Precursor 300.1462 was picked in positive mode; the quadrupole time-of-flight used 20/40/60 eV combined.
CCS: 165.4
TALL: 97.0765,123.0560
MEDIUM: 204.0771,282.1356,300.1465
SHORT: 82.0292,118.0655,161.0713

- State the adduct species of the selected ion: [M+H]+
- Precursor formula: C15H18N5O2+
- For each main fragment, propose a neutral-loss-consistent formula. 282.1356 C15H16N5O+, 204.0771 C10H10N3O2+, 161.0713 C9H9N2O+, 123.0560 C6H7N2O+, 97.0765 C5H9N2+
- Assigned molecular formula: C15H17N5O2
- Double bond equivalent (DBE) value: 10
- Which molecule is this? 1,3-dimethyl-N-[3-(2-oxoimidazolidin-1-yl)phenyl]-1H-pyrazole-4-carboxamide
- Elucidated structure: Cc1nn(C)cc1C(=O)Nc1cccc(N2CCNC2=O)c1
